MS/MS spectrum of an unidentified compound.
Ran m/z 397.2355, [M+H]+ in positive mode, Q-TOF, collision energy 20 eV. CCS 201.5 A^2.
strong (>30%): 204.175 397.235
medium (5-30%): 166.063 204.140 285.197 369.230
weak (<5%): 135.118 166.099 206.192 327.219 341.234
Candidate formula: C21H28N6O2
What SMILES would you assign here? Cc1nc(Cn2cc(C(=O)N3CCC4(CC3)C3CC5CC(C3)CC4C5)nn2)no1
Name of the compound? 1'-{1-[(5-methyl-1,2,4-oxadiazol-3-yl)methyl]-1H-1,2,3-triazole-4-carbonyl}spiro[adamantane-2,4'-piperidine]
